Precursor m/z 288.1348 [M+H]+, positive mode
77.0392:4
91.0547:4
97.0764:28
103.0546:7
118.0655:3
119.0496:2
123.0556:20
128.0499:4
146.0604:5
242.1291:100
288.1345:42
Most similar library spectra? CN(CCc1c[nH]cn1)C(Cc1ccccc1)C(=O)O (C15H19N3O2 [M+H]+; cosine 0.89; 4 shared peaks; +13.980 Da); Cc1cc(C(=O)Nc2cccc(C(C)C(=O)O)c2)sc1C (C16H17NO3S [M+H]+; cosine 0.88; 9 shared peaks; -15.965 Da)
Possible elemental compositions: C8H23ClN5O2P (-0.9 ppm), C10H20F3N3OS (-1.4 ppm), C15H17N3O3 (+1.9 ppm), C9H22ClN3O5 (+9.5 ppm); 28 CHNOPSFCl formulas within 10 ppm
Formula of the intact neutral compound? C15H17N3O3
Identify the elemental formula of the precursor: C15H18N3O3+
Annotate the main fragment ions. 242.1291 C14H16N3O+, 146.0604 C9H8NO+, 128.0499 C9H6N+, 123.0556 C6H7N2O+, 103.0546 C8H7+, 97.0764 C5H9N2+, 91.0547 C7H7+, 77.0392 C6H5+
Key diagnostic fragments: 91.0547 = benzyl/tropylium; 77.0392 = phenyl
Which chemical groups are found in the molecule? carboxylic acid, amide, benzene ring, pyrazole
Candidate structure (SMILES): Cc1cc(C(=O)Nc2cccc(C(C)C(=O)O)c2)n(C)n1
MS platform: Bruker timsTOF Pro 2
Energy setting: stepped 20/40/60 eV
Collision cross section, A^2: 162.8
